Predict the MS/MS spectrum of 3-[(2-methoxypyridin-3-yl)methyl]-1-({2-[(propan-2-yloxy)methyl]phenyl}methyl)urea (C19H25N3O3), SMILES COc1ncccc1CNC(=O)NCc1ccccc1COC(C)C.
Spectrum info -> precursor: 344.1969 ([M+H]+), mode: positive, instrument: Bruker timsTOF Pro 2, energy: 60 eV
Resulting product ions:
strong (>30%): 77.0387 [C6H5+] 91.0545 [C7H7+] 92.0496 [C6H6N+] 93.0702 [C7H9+] 120.0814 [C8H10N+]
medium (5-30%): 65.0391 94.0680 122.0606 [C7H8NO+]
weak (<5%): 78.0339 [C5H4N+] 103.0541 [C8H7+] 105.0699 [C8H9+] 117.0575 [C8H7N+] 118.0662 [C8H8N+] 119.0491 [C8H7O+] 146.0606 [C9H8NO+]
